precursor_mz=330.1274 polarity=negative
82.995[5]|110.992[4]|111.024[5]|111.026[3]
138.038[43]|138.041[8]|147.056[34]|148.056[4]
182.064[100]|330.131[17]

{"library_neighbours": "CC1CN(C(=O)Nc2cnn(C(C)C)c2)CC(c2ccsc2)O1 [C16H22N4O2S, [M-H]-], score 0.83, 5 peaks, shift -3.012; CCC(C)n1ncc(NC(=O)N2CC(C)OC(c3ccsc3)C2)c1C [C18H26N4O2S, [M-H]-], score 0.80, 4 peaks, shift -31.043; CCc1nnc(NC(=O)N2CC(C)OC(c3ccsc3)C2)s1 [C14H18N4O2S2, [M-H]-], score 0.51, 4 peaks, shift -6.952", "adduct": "[M-H]-", "formula": "C17H21N3O2S", "fragments": "182.064 C9H12NOS-, 147.056 C8H7N2O-, 138.038 C7H8NS-, 110.992 C5H3OS-, 82.995 C4H3S-", "smiles": "N(C(=O)N1CC(C)OC(c2ccsc2)C1)C(C)c1ccncc1", "instrument": "Bruker timsTOF Pro 2", "collision_energy": "20 eV", "ccs": "184.0"}
